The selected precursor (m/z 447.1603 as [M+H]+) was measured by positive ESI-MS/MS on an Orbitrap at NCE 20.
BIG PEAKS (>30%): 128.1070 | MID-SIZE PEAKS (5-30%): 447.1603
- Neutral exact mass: 446.1521
- Formulas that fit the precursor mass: C15H23F5N6O2S (+1.5 ppm), C22H24ClFN4O3 (+2.1 ppm), C15H27FN2O12 (-4.0 ppm); 119 CHNOPSFCl formulas within 5 ppm
- Candidate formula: C22H24ClFN4O3
- Which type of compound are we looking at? Organoheterocyclic compounds > Diazanaphthalenes > Benzodiazines
- Putative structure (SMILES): COc1cc2ncnc(Nc3ccc(F)c(Cl)c3)c2cc1OCCCN1CCOCC1
- Compound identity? Gefitinib
